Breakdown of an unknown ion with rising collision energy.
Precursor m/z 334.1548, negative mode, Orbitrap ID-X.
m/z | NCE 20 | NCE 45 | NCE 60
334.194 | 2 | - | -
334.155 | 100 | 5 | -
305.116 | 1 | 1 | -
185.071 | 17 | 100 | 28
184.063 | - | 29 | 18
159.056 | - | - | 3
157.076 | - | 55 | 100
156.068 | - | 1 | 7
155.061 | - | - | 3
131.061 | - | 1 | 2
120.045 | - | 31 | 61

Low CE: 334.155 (C20H20N3O2-) most intense. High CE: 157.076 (C10H9N2-) most intense.
Q: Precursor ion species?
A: [M-H]-
Q: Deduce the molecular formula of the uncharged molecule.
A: C20H21N3O2
Q: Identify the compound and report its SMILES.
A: CCOc1ccc(N2CC(c3nc4ccc(C)cc4[nH]3)CC2=O)cc1
